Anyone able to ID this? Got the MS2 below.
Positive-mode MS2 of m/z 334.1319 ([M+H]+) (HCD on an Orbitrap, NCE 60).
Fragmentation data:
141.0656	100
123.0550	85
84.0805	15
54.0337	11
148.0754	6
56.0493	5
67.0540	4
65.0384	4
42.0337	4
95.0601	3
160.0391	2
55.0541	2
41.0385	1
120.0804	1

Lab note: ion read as [M+H]+, so M = 334.1319 - 1.0073 = 333.1246 Da.
Exam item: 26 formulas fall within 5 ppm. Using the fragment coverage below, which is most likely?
C17H20ClN3O2 +0.7 ppm, 100%
C12H17F2N5O4 -0.7 ppm, 99%
C16H20N3O3P +1.2 ppm, 100%
C15H16FN5O3 +2.7 ppm, 100%
C15H19N5O2S -4.0 ppm, 100%
The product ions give C17H20ClN3O2 and C16H20N3O3P the same support; formula: C17H20ClN3O2 (+0.7 ppm, RDBE 9).
Working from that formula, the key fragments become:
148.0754 C9H10NO+, loss of C8H11ClN2O
123.0550 C6H7N2O+, loss of C11H14ClNO
84.0805 C5H10N+, loss of C12H11ClN2O2; tetrahydropyridinium (piperidine type)
56.0493 C3H6N+, loss of C14H15ClN2O2
54.0337 C3H4N+, loss of C14H17ClN2O2
Confirmed: Cc1c(C(=O)N2CCC(Oc3ccccc3Cl)CC2)n[nH]c1C (C17H20ClN3O2).
